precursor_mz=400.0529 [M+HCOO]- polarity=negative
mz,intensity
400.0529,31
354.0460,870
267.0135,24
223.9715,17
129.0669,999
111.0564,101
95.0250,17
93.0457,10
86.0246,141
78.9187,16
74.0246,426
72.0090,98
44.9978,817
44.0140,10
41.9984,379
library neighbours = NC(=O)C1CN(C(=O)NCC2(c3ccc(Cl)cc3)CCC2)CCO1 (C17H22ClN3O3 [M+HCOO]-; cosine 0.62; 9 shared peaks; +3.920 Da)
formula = C14H18BrN3O3
fragments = 354.0460 C14H17BrN3O3-; 129.0669 C5H9N2O2-; 86.0246 C3H4NO2-; 74.0246 C2H4NO2-; 41.9984 CNO-
diagnostic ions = 41.9984 = cyanate
name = N4-[(1R)-1-(4-bromophenyl)ethyl]morpholine-2,4-dicarboxamide
smiles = CC(NC(=O)N1CCOC(C(N)=O)C1)c1ccc(Br)cc1
instrument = Orbitrap ID-X, MSn scans merged into one pseudo-MS2
collision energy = stepped or merged NCE 15/20/40/60
